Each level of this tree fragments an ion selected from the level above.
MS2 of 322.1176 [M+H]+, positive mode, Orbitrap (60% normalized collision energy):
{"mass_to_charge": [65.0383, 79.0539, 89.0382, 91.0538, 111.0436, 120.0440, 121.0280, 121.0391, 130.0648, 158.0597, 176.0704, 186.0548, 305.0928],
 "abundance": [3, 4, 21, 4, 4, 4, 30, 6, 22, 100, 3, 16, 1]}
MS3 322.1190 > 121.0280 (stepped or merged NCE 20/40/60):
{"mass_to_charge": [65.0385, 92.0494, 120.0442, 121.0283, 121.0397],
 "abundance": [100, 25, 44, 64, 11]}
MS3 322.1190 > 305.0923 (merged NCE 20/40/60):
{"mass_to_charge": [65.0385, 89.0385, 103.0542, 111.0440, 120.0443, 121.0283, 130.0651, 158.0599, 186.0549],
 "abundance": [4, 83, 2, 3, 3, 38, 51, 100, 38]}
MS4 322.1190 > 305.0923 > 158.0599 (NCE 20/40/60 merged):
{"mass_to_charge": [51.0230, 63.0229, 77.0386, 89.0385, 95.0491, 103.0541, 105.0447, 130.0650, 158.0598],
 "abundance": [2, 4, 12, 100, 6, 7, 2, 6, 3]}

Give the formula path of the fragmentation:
C18H16N3O3+ -(H3N)-> C18H13N2O3+ -(C8H5NO2)-> C10H8NO+
Q: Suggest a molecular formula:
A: C18H15N3O3
Q: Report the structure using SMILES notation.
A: Cn1c(=O)cc(C(=O)Nc2ccc(C(N)=O)cc2)c2ccccc21
